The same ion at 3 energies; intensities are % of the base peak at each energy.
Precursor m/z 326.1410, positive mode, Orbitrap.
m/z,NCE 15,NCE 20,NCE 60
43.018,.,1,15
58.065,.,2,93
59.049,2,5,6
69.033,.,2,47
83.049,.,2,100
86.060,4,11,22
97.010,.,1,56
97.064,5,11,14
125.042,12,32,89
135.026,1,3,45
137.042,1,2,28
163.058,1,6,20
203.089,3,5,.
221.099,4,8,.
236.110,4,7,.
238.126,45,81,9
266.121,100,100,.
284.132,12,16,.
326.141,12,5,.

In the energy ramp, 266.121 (C14H20NO2S+) starts as the base peak and 83.049 (C5H7O+) ends as it.
Q: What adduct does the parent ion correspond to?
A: [M+H]+
Q: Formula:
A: C16H23NO4S
Q: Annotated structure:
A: CC(=O)OC(C)(C)C(=O)NCC1(c2ccsc2)CCOCC1
